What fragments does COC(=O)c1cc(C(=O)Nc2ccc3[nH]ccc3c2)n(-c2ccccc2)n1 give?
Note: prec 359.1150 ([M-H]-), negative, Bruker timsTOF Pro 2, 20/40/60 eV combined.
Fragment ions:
116.050	0.90
129.045	0.03
157.041	0.96
171.056	0.02
201.066	0.11
359.116	1.00
